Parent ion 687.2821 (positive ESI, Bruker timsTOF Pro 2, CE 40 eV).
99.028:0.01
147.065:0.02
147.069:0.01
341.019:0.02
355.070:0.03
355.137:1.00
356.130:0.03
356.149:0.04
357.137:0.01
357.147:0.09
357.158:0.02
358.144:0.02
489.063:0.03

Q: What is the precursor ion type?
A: [2M+Na]+
Q: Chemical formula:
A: C14H19F3N4O2
Q: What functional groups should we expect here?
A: amide, piperidine, pyrazole, trifluoromethyl
Q: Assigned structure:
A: O=C(C)NC1CCC(C(F)(F)F)N(C(=O)c2cc(C)nn2C)C1
